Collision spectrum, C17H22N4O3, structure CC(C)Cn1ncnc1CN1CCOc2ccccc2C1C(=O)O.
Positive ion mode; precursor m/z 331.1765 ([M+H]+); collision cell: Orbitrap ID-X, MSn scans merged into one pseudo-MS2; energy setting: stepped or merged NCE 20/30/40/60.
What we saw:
# S above 30% of base peak
148.076 [C9H10NO+],178.086 [C10H12NO2+]
# M 5-30%
55.054 [C4H7+],56.049 [C3H6N+],57.070 [C4H9+],58.065 [C3H8N+],70.040 [C2H4N3+],77.038 [C6H5+],91.054 [C7H7+],95.049 [C6H7O+],103.054 [C8H7+],121.065 [C8H9O+],126.102 [C6H12N3+],131.049 [C9H7O+],206.081 [C11H12NO3+],285.171 [C16H21N4O+],331.176 [C17H23N4O3+]
# W below 5%
54.034 [C3H4N+],93.070 [C7H9+],120.044 [C7H6NO+]
